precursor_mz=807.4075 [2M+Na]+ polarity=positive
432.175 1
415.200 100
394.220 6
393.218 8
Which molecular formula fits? C24H28N2O3. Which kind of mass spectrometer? Bruker timsTOF Pro 2. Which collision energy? 60 eV. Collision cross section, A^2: 281.1.
